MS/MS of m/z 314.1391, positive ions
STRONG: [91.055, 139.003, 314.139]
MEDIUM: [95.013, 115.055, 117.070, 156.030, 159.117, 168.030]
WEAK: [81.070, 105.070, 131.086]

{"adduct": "[M+H]+", "formula": "C18H19NO4", "fragments": "168.030 C7H6NO4+, 159.117 C12H15+, 156.030 C6H6NO4+, 139.003 C6H3O4+, 117.070 C9H9+, 115.055 C9H7+, 95.013 C5H3O2+, 91.055 C7H7+", "smiles": "c1(CCC2CCCN2C(=O)c2ccc(C(=O)O)o2)ccccc1", "instrument": "Bruker timsTOF Pro 2", "collision_energy": "stepped 20/40/60 eV", "ccs": "170.4"}
